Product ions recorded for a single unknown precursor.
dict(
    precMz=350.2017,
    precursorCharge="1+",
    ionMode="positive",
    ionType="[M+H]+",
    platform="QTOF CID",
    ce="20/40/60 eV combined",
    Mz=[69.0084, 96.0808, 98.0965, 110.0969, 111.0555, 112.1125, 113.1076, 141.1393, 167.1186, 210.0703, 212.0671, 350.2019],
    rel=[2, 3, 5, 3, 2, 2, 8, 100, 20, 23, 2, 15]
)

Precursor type [M+H]+; M(neutral) = 350.2017 - 1.0073 = 349.1944 Da.
10 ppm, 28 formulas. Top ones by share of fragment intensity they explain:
C17H27N5OS +2.3 ppm, 100%
C16H29ClFN3O2 +3.4 ppm, 99%
C15H29FN3O3P +3.9 ppm, 99%
Record: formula C17H27N5OS; mass accuracy +2.3 ppm; RDBE 7; chosen by fragment support.
Assigned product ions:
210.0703 C9H12N3OS+, loss of C8H16N2
167.1186 C9H15N2O+, loss of C8H13N3S
141.1393 C8H17N2+, loss of C9H11N3OS
113.1076 C6H13N2+, loss of C11H15N3OS
110.0969 C7H12N+, loss of C10H16N4OS
98.0965 C6H12N+, loss of C11H16N4OS
96.0808 C6H10N+, loss of C11H18N4OS
The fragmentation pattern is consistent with C(c1nnc(NC(=O)N2CCC3CCC(C2)N3C)s1)C1CCCC1, formula C17H27N5OS.
